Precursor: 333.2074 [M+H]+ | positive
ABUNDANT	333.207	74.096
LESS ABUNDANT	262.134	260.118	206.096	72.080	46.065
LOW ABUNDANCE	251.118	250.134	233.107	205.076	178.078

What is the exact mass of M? 332.2001
From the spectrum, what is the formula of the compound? C21H24N4
Main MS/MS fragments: 262.134 C17H16N3+; 260.118 C17H14N3+; 206.096 C15H12N+; 74.096 C4H12N+; 72.080 C4H10N+; 46.065 C2H8N+
Q: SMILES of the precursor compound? C(=Nc1nc2c(c(-c3ccccc3)c1C#N)CCCC2)N(CC)CC
Identify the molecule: N'-(3-cyano-4-phenyl-5,6,7,8-tetrahydro-2-quinolinyl)-N,N-diethylimidoformamide
Instrument: Orbitrap ID-X, MSn scans merged into one pseudo-MS2
CE: merged NCE 20/40/45/60
